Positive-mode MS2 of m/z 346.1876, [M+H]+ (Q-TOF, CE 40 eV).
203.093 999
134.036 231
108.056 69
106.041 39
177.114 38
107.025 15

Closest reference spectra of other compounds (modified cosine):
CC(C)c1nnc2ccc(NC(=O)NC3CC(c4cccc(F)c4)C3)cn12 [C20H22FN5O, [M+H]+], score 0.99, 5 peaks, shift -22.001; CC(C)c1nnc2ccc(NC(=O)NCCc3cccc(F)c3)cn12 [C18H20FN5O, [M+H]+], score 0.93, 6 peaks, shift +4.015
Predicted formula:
C17H23N5O3
Which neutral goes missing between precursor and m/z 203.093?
C7H13NO2
Predicted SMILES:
CC(C)c1nnc2ccc(NC(=O)NC3CCC(C(=O)O)CC3)cn12
Compound:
4-({[3-(propan-2-yl)-[1,2,4]triazolo[4,3-a]pyridin-6-yl]carbamoyl}amino)cyclohexane-1-carboxylic acid
